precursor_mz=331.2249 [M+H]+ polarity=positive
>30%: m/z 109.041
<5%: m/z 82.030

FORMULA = C17H26N6O
GROUPS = amide, piperidine, pyrazole
SMILES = Cc1nc(C2CCCCN2C(=O)c2cnn(C(C)(C)C)c2C)n[nH]1
NAME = 1-(1-tert-butyl-5-methyl-1H-pyrazole-4-carbonyl)-2-(5-methyl-1H-1,2,4-triazol-3-yl)piperidine
INSTRUMENT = Bruker timsTOF Pro 2
COLLISION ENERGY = 60 eV
